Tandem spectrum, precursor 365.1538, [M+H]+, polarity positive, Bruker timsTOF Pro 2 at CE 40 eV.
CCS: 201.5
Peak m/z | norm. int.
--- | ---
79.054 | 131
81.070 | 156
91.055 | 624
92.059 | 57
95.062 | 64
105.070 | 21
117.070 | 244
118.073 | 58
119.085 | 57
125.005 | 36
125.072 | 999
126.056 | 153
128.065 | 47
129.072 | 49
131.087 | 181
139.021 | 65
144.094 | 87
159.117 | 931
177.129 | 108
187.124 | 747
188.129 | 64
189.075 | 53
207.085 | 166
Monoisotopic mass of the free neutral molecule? 364.1457
Propose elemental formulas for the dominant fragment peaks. 159.117 C12H15+; 131.087 C10H11+; 125.072 C6H9N2O+; 117.070 C9H9+; 91.055 C7H7+
Assignment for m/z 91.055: C7H7+
Seeing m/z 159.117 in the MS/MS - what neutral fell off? C6H10N2O4S
Formula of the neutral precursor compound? C18H24N2O4S
Give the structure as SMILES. O=C1CCC(=O)N1CCNS(=O)(=O)c1ccc(C2CCCCC2)cc1
